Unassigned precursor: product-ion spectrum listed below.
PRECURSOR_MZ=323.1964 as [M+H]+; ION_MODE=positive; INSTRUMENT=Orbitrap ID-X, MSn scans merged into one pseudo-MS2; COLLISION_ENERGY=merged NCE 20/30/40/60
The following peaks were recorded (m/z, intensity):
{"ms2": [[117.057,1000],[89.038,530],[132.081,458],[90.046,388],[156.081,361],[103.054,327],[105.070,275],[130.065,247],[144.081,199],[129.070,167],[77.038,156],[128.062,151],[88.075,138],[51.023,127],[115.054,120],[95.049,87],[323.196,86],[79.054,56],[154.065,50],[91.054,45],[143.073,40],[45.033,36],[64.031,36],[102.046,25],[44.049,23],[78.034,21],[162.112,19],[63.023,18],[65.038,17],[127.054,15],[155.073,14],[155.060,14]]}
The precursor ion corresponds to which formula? C17H27N2O4+. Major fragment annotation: 156.081 C11H10N+; 144.081 C10H10N+; 132.081 C9H10N+; 130.065 C9H8N+; 129.070 C10H9+; 128.062 C10H8+; 117.057 C8H7N+; 77.038 C6H5+. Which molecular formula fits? C17H26N2O4. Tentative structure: COCC(O)CN(CCO)CC(O)Cn1ccc2ccccc21. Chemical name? 1-[(2-HYDROXY-3-METHOXYPROPYL)(2-HYDROXYETHYL)AMINO]-3-(1H-INDOL-1-YL)PROPAN-2-OL.
